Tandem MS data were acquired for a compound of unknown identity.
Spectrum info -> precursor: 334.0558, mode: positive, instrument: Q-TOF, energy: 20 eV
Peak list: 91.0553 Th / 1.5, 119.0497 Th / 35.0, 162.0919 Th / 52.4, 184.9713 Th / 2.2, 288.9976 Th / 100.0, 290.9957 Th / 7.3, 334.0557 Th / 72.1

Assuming [M+H]+, what neutral mass results? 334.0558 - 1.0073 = 333.0485 Da.
Elemental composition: C15H16BrN3O, +2.6 ppm, RDBE 9.
Key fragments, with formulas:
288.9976 C13H10BrN2O+, loss of dimethylamine or ethylamine (C2H7N)
162.0919 C10H12NO+, loss of C5H5BrN2
119.0497 C8H7O+, loss of C7H10BrN3
Each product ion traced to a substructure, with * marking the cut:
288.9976 *C(=O)c1cccc(CNc2ncccc2Br)c1
162.0919 *Cc1cccc(C(=O)NCC)c1
119.0497 *Cc1cccc(C(*)=O)c1
So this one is 3-{[(3-bromopyridin-2-yl)amino]methyl}-N-ethylbenzamide, C15H16BrN3O, with SMILES CCNC(=O)c1cccc(CNc2ncccc2Br)c1.
